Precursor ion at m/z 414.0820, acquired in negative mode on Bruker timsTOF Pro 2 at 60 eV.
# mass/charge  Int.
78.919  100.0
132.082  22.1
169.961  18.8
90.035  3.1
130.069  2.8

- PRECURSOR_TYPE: [M-H]-
- Formula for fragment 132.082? C9H10N-
- What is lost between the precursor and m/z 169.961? C14H16N2O2
- From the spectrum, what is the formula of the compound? C20H22BrN3O2
- Suggested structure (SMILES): c1(NC(=O)CN(C)CC(=O)Nc2ccc3c(c2)CCC3)ccccc1Br
